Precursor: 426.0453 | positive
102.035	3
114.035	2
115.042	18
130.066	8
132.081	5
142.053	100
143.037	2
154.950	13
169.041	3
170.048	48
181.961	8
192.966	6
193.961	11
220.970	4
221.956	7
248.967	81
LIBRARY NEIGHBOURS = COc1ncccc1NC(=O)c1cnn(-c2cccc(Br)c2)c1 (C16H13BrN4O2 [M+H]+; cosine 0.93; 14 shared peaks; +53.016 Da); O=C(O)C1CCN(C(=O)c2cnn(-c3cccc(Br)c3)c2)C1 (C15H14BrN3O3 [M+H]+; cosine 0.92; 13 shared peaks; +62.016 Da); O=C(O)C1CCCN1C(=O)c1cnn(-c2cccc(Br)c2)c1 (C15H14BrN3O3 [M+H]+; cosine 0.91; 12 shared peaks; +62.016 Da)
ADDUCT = [M+H]+
NEUTRAL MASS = 425.0375
FORMULA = C20H16BrN3O3
FRAGMENTS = 248.967 C10H6BrN2O+; 220.970 C9H6BrN2+; 170.048 C10H6N2O+; 154.950 C6H4Br+; 142.053 C9H6N2+; 132.081 C9H10N+; 130.066 C9H8N+; 115.042 C8H5N+
SMILES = O=C(O)C1Cc2ccccc2CN1C(=O)c1cnn(-c2ccc(Br)cc2)c1
INSTRUMENT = Bruker timsTOF Pro 2
COLLISION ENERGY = 60 eV
CCS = 195.7
